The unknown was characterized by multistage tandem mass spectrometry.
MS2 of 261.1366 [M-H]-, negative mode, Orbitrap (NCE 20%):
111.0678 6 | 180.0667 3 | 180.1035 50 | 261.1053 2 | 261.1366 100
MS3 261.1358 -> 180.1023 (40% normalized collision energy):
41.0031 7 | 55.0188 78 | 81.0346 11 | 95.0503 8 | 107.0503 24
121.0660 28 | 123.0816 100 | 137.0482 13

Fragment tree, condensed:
C13H17N4O2- -(C3H3N3)-> C10H14NO2-
FORMULA: C13H18N4O2
SMILES: Cc1oc(C(C)C)cc1C(=O)N(C)Cc1ncn[nH]1
